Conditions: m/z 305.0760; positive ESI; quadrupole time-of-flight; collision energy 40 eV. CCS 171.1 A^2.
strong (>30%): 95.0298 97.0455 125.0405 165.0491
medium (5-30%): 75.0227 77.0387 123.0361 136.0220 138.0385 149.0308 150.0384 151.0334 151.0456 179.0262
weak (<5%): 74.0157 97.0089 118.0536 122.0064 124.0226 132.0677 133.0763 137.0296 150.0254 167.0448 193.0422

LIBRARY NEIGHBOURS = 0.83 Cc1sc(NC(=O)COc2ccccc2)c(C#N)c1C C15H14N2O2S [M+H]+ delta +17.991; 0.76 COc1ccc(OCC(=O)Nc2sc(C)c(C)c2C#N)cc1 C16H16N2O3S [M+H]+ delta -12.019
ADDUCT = [M+H]+
FORMULA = C15H13FN2O2S
DIAGNOSTIC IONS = 77.0387 = phenyl
SMILES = Cc1sc(NC(=O)COc2ccc(F)cc2)c(C#N)c1C
